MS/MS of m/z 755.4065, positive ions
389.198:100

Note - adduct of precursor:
[2M+Na]+
Which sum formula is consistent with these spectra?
C18H30N4O2S
Identify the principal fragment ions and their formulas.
389.198 C18H30N4NaO2S+
Instrument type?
Bruker timsTOF Pro 2
Which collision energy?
60 eV
Collision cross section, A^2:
261.1
